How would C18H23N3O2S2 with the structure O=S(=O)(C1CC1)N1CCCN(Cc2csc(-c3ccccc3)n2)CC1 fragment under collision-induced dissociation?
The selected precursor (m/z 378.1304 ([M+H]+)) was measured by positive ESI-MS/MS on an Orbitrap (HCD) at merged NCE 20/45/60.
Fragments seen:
44.9792, 5 "CHS+"; 70.9947, 43; 98.0835, 3 "C5H10N2+"; 104.0492, 12; 147.0262, 2; 174.0372, 100 "C10H8NS+"; 378.1295, 58 "C18H24N3O2S2+"
